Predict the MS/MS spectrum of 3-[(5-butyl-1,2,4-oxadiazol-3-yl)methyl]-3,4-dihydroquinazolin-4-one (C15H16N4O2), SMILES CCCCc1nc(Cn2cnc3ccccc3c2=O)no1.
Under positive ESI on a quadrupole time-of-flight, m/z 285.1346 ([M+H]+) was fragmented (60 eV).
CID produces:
mz  rel_int
92.050  184
102.035  316
129.045  242
130.029  266
132.045  593
145.040  711
147.056  999
186.067  255
